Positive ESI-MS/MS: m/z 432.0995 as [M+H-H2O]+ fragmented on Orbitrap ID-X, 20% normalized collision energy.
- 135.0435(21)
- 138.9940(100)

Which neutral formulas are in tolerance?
C25H20ClNO5 (-0.5 ppm), C17H22Cl2FN5O4 (-1.1 ppm), C16H22ClF2N7S2 (-1.5 ppm), C26H15F4NO2 (-2.5 ppm); 149 CHNOPSFCl formulas within 5 ppm
Candidate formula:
C25H20ClNO5
Determine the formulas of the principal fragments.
138.9940 C7H4ClO+, 135.0435 C8H7O2+
What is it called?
1-(1,3-benzodioxol-5-ylmethyl)-3-[2-(4-chlorophenyl)-1-methyl-2-oxoethyl]-3-hydroxy-1,3-dihydro-2H-indol-2-one
Resolved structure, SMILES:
CC(C(=O)c1ccc(Cl)cc1)C1(O)C(=O)N(Cc2ccc3c(c2)OCO3)c2ccccc21
